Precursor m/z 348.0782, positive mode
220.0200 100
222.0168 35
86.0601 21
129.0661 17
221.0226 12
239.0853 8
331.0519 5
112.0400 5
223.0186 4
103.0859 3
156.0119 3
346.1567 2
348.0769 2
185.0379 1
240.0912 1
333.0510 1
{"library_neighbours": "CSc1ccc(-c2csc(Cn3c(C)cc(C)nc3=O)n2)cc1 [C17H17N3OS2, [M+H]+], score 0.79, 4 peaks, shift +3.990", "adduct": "[M+H]+", "formula": "C13H18ClN3O4S", "fragments": "220.0200 C8H11ClNO2S+; 129.0661 C5H9N2O2+; 86.0601 C4H8NO+", "rdbe": "6", "smiles": "C(CS(=O)(=O)c1ccc(Cl)cc1)NC(=O)NCCCC(N)=O", "instrument": "Bruker timsTOF Pro 2", "collision_energy": "20 eV", "ccs": "176.4"}
